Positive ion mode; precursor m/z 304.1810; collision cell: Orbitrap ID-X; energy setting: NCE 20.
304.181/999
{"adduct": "[M+H]+", "formula": "C20H21N3"}
